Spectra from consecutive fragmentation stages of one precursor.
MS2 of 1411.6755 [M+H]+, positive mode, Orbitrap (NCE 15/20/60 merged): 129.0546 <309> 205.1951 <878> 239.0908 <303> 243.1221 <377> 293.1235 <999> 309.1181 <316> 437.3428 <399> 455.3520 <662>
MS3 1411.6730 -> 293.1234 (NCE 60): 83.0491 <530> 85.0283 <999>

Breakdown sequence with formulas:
C66H107O32+ -(C54H86O24)-> C12H21O8+
Empirical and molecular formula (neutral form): C66H106O32
What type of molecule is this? Prenol lipids / Terpene glycosides
Identify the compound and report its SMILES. CC1OC(OC2C(C)OC(OC3C(OC(=O)C45CCC(C)(C)CC4C4=CCC6C7(C)CCC(OC8OC(C(=O)O)C(O)C(O)C8OC8OC(CO)C(O)C(OC9OC(C)C(O)C(O)C9O)C8O)C(C)(CO)C7CCC6(C)C4(C)CC5)OC(CO)C(O)C3O)C(O)C2O)C(O)C(O)C1O
